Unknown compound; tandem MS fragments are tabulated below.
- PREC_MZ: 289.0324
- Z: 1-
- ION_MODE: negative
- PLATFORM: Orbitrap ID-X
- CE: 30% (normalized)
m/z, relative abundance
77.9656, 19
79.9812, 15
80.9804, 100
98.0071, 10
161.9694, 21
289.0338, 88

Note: [M-H]- assumed; M = 289.0324 + 1.0073 = 290.0397 Da.
Mass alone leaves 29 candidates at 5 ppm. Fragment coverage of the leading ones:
C8H8F2N6O2S -0.3 ppm, 87%
C10H14N2O4S2 +0.6 ppm, 100%
C9H12FN4O2PS -2.0 ppm, 100%
C11H10N6S2 -4.0 ppm, 66%
C7H12F2N2O6S +4.4 ppm, 87%
Rather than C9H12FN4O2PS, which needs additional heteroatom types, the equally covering C10H14N2O4S2 is selected (+0.6 ppm, RDBE 5).
Breaking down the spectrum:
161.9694 C4H4NO2S2-, loss of C6H9NO2
98.0071 C4H4NS-, loss of C6H9NO4S
80.9804 C4HS-, loss of C6H12N2O4S
79.9812 H2NO2S-, loss of C10H11NO2S
77.9656 NO2S-, loss of C10H13NO2S
The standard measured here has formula C10H14N2O4S2 and structure CC1(NC(=O)c2csc(S(N)(=O)=O)c2)CCOC1.
